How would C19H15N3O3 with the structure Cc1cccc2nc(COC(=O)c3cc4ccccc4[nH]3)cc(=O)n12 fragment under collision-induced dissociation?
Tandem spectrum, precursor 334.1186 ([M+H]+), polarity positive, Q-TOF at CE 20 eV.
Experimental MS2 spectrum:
strong (>30%): 144.0453 [C9H6NO+] 173.0718 [C10H9N2O+] 191.0824 [C10H11N2O2+]
medium (5-30%): 334.1193 [C19H16N3O3+]
weak (<5%): 290.1288 [C18H16N3O+]
CCS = 181.3
